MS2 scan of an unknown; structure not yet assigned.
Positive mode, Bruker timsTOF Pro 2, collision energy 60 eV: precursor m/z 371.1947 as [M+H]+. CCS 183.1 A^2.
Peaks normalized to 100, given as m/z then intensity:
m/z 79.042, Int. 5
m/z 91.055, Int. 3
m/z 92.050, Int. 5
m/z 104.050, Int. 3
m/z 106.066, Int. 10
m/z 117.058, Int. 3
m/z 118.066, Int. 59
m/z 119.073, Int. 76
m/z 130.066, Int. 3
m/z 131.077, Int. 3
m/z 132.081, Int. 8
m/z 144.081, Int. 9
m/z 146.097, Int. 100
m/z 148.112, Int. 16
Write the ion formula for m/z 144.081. C10H10N+. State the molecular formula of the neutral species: C19H25F3N2O2. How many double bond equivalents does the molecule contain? 7. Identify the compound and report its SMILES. C1(C(C)(O)C(F)(F)F)CCN(C(=O)C2(c3cccnc3)CCCC2)CC1.
